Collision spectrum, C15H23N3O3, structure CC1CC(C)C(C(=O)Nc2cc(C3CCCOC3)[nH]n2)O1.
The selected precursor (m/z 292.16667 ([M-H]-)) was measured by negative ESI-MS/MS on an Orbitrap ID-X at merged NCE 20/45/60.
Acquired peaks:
136.08741 30 C7H10N3-
162.06670 2 C8H8N3O-
166.09790 63 C8H12N3O-
192.07711 15 C9H10N3O2-
250.11902 11 C12H16N3O3-
292.16662 100 C15H22N3O3-
